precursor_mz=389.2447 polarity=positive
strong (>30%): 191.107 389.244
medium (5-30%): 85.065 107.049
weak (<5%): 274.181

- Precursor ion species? [M+H]+
- What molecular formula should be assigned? C22H32N2O4
- Parent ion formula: C22H33N2O4+
- Annotate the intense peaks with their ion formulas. 191.107 C12H15O2+; 107.049 C7H7O+; 85.065 C5H9O+
- Detected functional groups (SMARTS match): amide, tertiary amine, benzene ring, piperidine, morpholine
- Tentative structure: O=C(C1CCCCN1Cc1ccc(OCC2CCCO2)cc1)N1CCOCC1
- Instrument: Bruker timsTOF Pro 2
- Which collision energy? 20 eV
- CCS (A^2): 200.5
